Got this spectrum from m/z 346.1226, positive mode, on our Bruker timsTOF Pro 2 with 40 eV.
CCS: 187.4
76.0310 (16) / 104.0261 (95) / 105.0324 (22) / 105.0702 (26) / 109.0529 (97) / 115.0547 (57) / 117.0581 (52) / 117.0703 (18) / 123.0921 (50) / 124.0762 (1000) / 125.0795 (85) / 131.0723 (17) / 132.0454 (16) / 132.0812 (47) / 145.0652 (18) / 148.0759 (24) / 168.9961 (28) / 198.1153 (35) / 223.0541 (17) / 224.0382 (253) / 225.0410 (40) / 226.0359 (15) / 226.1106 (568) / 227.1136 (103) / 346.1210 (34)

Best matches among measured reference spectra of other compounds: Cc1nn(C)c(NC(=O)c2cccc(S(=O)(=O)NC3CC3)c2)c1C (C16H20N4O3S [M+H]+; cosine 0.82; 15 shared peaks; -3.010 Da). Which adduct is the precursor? [M+H]+. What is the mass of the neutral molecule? 345.1147. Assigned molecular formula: C17H19N3O3S. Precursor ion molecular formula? C17H20N3O3S+. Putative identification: 3-(cyclopropylsulfamoyl)-N-(3-ethylpyridin-4-yl)benzamide. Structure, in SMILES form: CCc1cnccc1NC(=O)c1cccc(S(=O)(=O)NC2CC2)c1.
